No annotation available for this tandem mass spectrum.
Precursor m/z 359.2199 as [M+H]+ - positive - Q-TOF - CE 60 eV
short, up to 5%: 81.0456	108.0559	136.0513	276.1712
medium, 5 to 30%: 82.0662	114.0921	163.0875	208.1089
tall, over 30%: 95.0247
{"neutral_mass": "358.2117", "precursor_ion": "C18H27N6O2+", "fragments": "276.1712 C15H22N3O2+; 208.1089 C10H14N3O2+; 163.0875 C9H11N2O+; 114.0921 C6H12NO+; 108.0559 C5H6N3+; 95.0247 C4H3N2O+; 82.0662 C5H8N+", "formula": "C18H26N6O2", "rdbe": "9", "groups": "amide; methoxy; pyrrolidine; pyrazole", "smiles": "COC1CC(Cn2ccc(N)n2)N(C(=O)c2ccn(C3CCCC3)n2)C1"}
